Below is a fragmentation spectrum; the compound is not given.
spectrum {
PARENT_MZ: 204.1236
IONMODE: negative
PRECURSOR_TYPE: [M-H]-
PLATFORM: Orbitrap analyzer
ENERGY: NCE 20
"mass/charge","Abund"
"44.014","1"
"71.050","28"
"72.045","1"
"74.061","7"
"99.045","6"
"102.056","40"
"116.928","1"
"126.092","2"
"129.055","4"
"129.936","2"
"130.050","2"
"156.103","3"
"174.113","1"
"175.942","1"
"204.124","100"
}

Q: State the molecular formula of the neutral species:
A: C9H19NO4
Q: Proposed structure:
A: CC(C)(CO)C(O)C(=O)NCCCO
